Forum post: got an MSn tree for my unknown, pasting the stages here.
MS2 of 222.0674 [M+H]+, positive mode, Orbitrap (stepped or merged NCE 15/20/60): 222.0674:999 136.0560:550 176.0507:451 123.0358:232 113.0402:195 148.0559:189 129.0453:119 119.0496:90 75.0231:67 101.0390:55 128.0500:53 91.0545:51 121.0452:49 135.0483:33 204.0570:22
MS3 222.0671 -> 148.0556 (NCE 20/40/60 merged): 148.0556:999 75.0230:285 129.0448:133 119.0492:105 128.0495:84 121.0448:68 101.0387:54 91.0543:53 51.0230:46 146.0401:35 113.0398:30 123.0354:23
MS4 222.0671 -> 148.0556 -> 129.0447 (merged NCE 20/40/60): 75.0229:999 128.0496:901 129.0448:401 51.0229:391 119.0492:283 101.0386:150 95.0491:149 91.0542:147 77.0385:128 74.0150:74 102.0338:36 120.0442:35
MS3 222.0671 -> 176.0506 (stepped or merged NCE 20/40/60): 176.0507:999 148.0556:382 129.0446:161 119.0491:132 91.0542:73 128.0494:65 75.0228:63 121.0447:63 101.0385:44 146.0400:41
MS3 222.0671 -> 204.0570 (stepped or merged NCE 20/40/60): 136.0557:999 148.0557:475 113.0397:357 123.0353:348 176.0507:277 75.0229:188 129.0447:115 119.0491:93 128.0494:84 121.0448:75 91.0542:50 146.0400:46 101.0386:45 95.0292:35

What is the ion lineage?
C10H9FN3O2+ -(H2N2O)-> C10H7FNO+
C10H9FN3O2+ -(H2O)-> C10H7FN3O+
formula	C10H8FN3O2
smiles	Cc1c(C(=O)O)nnn1-c1ccc(F)cc1
